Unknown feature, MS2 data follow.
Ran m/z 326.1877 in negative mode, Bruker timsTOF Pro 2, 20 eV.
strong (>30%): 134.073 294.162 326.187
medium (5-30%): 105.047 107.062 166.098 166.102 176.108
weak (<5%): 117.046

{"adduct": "[M-H]-", "formula": "C19H25N3O2", "smiles": "COC1CC(c2ncc[nH]2)N(C(=O)CCc2cc(C)cc(C)c2)C1"}
